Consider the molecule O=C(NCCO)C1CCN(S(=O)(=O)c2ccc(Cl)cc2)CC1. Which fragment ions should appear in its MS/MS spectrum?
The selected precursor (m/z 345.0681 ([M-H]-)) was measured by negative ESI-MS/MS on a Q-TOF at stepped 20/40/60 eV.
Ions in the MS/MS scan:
111.001 23 (C6H4Cl-), 126.012 13, 174.962 53 (C6H4ClO2S-), 189.974 100 (C6H5ClNO2S-), 345.069 75 (C14H18ClN2O4S-)
Ion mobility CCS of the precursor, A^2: 174.4
